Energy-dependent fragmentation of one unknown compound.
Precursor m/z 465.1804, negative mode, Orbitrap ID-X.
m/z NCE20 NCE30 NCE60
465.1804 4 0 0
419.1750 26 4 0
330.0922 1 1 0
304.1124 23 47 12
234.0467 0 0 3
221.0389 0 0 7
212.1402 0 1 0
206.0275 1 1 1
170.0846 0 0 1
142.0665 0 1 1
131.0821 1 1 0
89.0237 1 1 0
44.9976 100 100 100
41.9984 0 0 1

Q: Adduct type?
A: [M+HCOO]-
Q: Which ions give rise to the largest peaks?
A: 419.1750 C20H27N4O4S-, 304.1124 C15H18N3O2S-
Q: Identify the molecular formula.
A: C20H28N4O4S
Q: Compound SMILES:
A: C1CN(C2=NS(=O)(=O)C(c3ccccc3)=C2C)CCC1NC(=O)NCCCOC
Q: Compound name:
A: 1-(3-METHOXYPROPYL)-3-[1-(4-METHYL-1,1-DIOXIDO-5-PHENYL-3-ISOTHIAZOLYL)-4-PIPERIDINYL]UREA
